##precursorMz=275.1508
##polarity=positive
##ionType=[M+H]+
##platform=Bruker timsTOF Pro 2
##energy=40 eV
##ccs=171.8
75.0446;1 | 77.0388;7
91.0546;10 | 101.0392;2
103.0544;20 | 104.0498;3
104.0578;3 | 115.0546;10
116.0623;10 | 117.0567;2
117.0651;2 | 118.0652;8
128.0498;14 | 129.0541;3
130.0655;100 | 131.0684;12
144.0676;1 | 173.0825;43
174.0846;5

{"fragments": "173.0825 C9H9N4+, 103.0544 C8H7+, 91.0546 C7H7+, 77.0388 C6H5+", "formula": "C14H18N4O2", "groups": "alcohol, benzene ring", "smiles": "CCOCC(O)Cn1nnnc1C=Cc1ccccc1"}
